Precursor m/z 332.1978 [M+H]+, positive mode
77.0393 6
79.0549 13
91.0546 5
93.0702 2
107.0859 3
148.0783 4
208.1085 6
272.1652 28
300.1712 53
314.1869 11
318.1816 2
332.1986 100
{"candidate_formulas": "C9H27FN7O3P (+2.5 ppm), C18H25N3O3 (+2.8 ppm), C23H25NO (-9.3 ppm); 23 CHNOPSFCl formulas within 10 ppm", "formula": "C18H25N3O3", "fragments": "314.1869 C18H24N3O2+; 300.1712 C17H22N3O2+; 208.1085 C10H14N3O2+; 107.0859 C8H11+; 91.0546 C7H7+; 79.0549 C6H7+; 77.0393 C6H5+", "neutral_losses": "H2O (water) to 314.1869; CH4O (methanol) to 300.1712", "smiles": "COC(=O)c1ccc(N2CC(C)(C)OC3(CC4CCC3C4)C2)nn1", "name": "methyl 6-[(1S,2R,4R)-6',6'-dimethylspiro[bicyclo[2.2.1]heptane-2,2'-morpholin]-4'-yl]pyridazine-3-carboxylate", "instrument": "Bruker timsTOF Pro 2", "collision_energy": "20/40/60 eV combined", "ccs": "182.0"}
